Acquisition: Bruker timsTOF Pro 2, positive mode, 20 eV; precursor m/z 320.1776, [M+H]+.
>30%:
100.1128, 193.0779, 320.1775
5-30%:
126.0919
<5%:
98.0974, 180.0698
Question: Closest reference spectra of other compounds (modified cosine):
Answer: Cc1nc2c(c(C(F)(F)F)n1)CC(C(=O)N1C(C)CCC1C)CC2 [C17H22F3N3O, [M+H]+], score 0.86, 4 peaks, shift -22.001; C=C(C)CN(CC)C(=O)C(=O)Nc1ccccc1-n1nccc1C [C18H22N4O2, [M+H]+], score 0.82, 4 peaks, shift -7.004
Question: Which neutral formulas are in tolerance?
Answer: C17H22FN3O2 (+2.3 ppm), C12H22F5N3O (+6.3 ppm), C12H25N5O3S (+7.9 ppm); 23 CHNOPSFCl formulas within 10 ppm
Question: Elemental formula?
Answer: C17H22FN3O2
Question: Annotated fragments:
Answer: 193.0779 C10H10FN2O+; 126.0919 C7H12NO+; 100.1128 C6H14N+
Question: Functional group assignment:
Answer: amide, lactam, aniline nitrogen, benzene ring, aryl fluoride
Question: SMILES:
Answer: c1(F)cc2c(cc1NCC(=O)N1CCCCCC1)CCC(=O)N2
